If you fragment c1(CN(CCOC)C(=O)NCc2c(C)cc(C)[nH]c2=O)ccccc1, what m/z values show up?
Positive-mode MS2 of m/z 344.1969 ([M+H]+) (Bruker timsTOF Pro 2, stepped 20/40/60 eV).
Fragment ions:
# M/Z	abundance
91.0548	36
93.0579	6
108.0814	14
124.0763	2
136.0764	100
166.1233	42
179.0820	13
209.1284	3
344.1966	3
Ion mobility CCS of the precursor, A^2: 182.2
